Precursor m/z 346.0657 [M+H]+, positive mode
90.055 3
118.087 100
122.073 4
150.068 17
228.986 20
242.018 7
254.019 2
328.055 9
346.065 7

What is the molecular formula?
C14H20BrNO4
Elemental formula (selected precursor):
C14H21BrNO4+
RDB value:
5
Contained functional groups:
amide; alcohol; methoxy; benzene ring; aryl bromide
Top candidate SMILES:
CCOCC(=O)N(C)C(CO)c1cc(OC)ccc1Br
Instrument:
Bruker timsTOF Pro 2
Collision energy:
20 eV
Collision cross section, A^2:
168.7
